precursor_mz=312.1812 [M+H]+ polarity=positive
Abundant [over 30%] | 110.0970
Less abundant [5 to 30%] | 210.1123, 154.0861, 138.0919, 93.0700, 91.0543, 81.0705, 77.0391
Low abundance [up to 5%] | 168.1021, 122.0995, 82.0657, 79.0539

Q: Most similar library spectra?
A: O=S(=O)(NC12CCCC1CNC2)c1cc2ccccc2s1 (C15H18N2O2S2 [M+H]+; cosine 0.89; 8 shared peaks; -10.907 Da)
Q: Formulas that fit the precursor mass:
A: C12H21F4N5 (+2.0 ppm), C16H25NO5 (+2.1 ppm), C10H26N5O4P (+5.4 ppm), C14H22FN5O2 (-5.9 ppm), C11H23F2N5O3 (-9.6 ppm); 19 CHNOPSFCl formulas within 10 ppm
Q: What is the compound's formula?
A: C16H25NO5
Q: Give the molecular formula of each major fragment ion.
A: 110.0970 C7H12N+; 93.0700 C7H9+; 81.0705 C6H9+
Q: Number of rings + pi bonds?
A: 5
Q: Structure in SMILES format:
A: C(=O)(O)C12CCCC1CN(C(=O)CCOC1CCOCC1)C2
Q: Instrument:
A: Bruker timsTOF Pro 2
Q: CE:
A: 60 eV
Q: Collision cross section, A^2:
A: 177.1
